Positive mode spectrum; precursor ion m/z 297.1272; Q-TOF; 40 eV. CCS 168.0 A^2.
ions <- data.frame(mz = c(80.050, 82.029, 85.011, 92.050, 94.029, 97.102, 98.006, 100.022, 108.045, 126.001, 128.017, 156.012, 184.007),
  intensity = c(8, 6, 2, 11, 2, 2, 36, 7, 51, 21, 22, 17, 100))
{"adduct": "[M+H]+", "formula": "C14H20N2O3S", "smiles": "c1(S(C)(=O)=O)cccnc1C(=O)NCC1(C(C)C)CC1"}
